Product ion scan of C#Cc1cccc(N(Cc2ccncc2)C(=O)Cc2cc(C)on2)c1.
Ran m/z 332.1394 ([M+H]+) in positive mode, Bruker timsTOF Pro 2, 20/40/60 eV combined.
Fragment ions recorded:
INTENSE (> 30 %): 93.058 [C6H7N+],208.100 [C14H12N2+],209.107 [C14H13N2+],332.140 [C20H18N3O2+]. MODERATE (5–30 %): 80.050 [C5H6N+],96.045 [C5H6NO+],107.061 [C6H7N2+],207.092 [C14H11N2+].
